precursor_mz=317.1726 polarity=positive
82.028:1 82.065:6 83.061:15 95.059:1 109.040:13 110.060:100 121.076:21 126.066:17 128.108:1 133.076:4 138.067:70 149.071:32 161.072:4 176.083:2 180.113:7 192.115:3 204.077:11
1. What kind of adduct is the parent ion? [M+H]+
2. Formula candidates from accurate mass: C17H23F3O2 (+1.0 ppm), C15H20N6O2 (+1.7 ppm), C9H22F2N6O4 (-5.5 ppm), C15H22F6 (+8.7 ppm), C13H19F3N6 (+9.5 ppm); 32 CHNOPSFCl formulas within 10 ppm
3. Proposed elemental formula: C15H20N6O2
4. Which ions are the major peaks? 204.077 C10H10N3O2+; 149.071 C8H9N2O+; 138.067 C6H8N3O+; 126.066 C5H8N3O+; 121.076 C7H9N2+; 110.060 C6H8NO+; 109.040 C5H5N2O+; 83.061 C4H7N2+
5. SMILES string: COc1ccnc(NCC2CC(=O)N(C)C2c2nccn2C)n1
6. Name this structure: (4S,5R)-4-{[(4-methoxypyrimidin-2-yl)amino]methyl}-1-methyl-5-(1-methyl-1H-imidazol-2-yl)pyrrolidin-2-one
7. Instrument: Bruker timsTOF Pro 2
8. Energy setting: 40 eV
9. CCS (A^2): 172.9
